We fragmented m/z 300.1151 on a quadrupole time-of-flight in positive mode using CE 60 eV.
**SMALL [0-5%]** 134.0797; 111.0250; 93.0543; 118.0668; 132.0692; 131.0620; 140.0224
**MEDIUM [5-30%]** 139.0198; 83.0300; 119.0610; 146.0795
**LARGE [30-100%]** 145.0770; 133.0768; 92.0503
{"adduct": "[M+H]+", "formula": "C16H14FN3O2", "fragments": "139.0198 C7H4FO2+; 83.0300 C5H4F+", "groups": "amide, phenol, benzene ring, imidazole, aryl fluoride", "smiles": "O=C(NCCc1nc2ccccc2[nH]1)c1c(O)cccc1F", "name": "N-[2-(1H-1,3-benzodiazol-2-yl)ethyl]-2-fluoro-6-hydroxybenzamide"}
